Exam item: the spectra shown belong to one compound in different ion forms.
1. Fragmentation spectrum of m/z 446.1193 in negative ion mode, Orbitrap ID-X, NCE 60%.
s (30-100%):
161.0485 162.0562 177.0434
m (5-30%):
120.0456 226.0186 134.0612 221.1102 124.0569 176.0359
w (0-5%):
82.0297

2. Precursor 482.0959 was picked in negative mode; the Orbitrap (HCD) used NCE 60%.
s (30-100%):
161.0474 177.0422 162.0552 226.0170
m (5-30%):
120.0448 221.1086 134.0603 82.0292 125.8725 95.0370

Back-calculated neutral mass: 447.1266 from 446.1193 as [M-H]-, 447.1265 from 482.0959 as [M+Cl]-.
FORMULA: C21H22FN3O5S
FRAGMENTS: from the [M-H]- precursor, 221.1102 C12H14FN2O-; 162.0562 C9H8NO2-; 161.0485 C9H7NO2-; 134.0612 C8H8NO-; 120.0456 C7H6NO-
SMILES: Cc1ccc(NC(=O)C2CCCN2S(=O)(=O)c2cc3c(cc2C)NC(=O)CO3)cc1F
